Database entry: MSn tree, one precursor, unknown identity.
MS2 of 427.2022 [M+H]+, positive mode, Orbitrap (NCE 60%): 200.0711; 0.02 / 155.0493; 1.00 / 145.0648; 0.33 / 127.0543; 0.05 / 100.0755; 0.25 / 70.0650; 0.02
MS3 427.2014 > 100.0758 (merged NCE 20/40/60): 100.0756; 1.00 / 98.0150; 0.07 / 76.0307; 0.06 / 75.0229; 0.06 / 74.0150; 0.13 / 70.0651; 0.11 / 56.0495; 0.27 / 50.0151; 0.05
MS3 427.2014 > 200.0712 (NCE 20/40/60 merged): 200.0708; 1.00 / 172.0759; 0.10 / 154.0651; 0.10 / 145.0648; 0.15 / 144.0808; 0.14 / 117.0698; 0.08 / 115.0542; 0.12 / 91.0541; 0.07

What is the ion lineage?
C27H27N2O3+ -(C22H17NO2)-> C5H10NO+
C27H27N2O3+ -(C15H17NO)-> C12H10NO2+
1. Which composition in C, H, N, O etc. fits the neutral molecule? C27H26N2O3
2. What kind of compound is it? Indoles and derivatives / Naphthoylindoles
3. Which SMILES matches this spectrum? Cc1c(C(=O)c2cccc3ccccc23)c2cccc3c2n1C(CN1CCOCC1)CO3
